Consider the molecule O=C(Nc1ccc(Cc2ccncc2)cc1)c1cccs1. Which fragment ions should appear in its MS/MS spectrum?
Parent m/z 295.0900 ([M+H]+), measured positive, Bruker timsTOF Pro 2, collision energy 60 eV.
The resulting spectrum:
strong (>30%): 110.990 [C5H3OS+] 183.092 [C12H11N2+]
medium (5-30%): 79.042 [C5H5N+] 82.995 [C4H3S+] 93.058 [C6H7N+] 106.066 [C7H8N+] 156.081 166.066 [C12H8N+] 167.074 [C12H9N+] 168.079 [C12H10N+] 169.088 [C12H11N+] 182.084 [C12H10N2+]
weak (<5%): 80.050 [C5H6N+] 92.050 [C6H6N+] 141.070 181.077 [C12H9N2+]
